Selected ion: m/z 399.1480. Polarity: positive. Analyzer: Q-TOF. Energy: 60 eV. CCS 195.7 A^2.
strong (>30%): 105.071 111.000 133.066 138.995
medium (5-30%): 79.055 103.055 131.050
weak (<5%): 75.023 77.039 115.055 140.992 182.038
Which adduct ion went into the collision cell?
[M+H]+
Assigned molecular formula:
C22H23ClN2O3
Which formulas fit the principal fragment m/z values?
138.995 C7H4ClO+; 133.066 C9H9O+; 105.071 C8H9+
SMILES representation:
O=C(CC1CCOc2ccccc21)N1CCN(C(=O)c2cccc(Cl)c2)CC1
